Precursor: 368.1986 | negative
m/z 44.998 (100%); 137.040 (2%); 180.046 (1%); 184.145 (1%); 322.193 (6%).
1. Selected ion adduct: [M+HCOO]-
2. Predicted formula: C17H26FN3O2
3. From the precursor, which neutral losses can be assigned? CH2O2 (formic acid from the adduct) to 322.193
4. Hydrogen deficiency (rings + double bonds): 6
5. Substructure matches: alcohol; tertiary amine; urea; benzene ring; aryl fluoride
6. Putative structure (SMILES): Fc1cccc(C(O)CNC(=O)NCCN(C)C2CCCC2)c1
7. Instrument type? Orbitrap ID-X
8. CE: NCE 20%
